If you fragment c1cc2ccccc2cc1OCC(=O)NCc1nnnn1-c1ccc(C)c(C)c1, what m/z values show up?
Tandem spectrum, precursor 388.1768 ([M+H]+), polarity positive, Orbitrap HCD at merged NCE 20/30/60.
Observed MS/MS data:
42.0337 = 8.2 / 105.0696 = 10.3 / 129.0696 = 27.2 / 132.0805 = 10.6 / 144.0680 = 5.9 / 145.0645 = 7.2 / 147.0913 = 47.2 / 155.0602 = 9.3 / 157.0645 = 36.1 / 159.0913 = 100.0 / 160.0992 = 7.6 / 174.1024 = 14.3 / 185.0595 = 25.2 / 186.0785 = 17.1 / 216.1238 = 6.5 / 388.1765 = 15.7
